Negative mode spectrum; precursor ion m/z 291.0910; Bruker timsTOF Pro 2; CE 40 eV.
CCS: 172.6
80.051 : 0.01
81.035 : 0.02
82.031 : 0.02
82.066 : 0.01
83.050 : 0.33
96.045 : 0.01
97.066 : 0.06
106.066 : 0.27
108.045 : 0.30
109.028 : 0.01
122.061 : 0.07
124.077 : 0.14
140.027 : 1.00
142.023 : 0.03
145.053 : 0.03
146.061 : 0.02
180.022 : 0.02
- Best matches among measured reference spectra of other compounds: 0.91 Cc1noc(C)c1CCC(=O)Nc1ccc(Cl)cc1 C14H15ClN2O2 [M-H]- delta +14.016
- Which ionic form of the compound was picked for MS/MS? [M-H]-
- Formulas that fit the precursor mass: C15H17ClN2O2 (+1.4 ppm), C11H15F3N4S (+4.5 ppm), C9H19ClF2N2O4 (-6.4 ppm); 43 CHNOPSFCl formulas within 10 ppm
- What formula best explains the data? C15H17ClN2O2
- Annotated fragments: 140.027 C7H7ClN-; 124.077 C7H10NO-; 122.061 C7H8NO-; 108.045 C6H6NO-; 106.066 C7H8N-
- Tentative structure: Cc1ccc(NC(=O)CCc2c(C)noc2C)cc1Cl
